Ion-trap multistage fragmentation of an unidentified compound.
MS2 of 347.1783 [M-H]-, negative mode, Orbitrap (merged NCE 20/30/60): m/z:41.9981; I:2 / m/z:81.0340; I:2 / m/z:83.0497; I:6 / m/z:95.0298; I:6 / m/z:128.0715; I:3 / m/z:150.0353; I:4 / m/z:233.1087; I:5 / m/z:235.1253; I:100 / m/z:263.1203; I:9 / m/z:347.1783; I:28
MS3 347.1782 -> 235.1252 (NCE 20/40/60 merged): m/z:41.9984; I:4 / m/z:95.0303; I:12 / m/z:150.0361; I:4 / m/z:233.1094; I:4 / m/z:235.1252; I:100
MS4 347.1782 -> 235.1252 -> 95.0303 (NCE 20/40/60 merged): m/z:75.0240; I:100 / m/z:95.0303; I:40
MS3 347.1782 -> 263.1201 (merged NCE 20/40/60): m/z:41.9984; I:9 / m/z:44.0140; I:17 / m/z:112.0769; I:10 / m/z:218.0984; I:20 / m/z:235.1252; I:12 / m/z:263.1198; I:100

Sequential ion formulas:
C19H24FN2O3- -(C6H8O2)-> C13H16FN2O- -(C7H12N2O)-> C6H4F-
C19H24FN2O3- -(C5H8O)-> C14H16FN2O2-
{"formula": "C19H25FN2O3", "name": "N-[(4-fluorophenyl)methyl]-1-(1-hydroxycyclopentanecarbonyl)piperidine-4-carboxamide", "smiles": "C1(C(=O)NCc2ccc(F)cc2)CCN(C(=O)C2(O)CCCC2)CC1"}
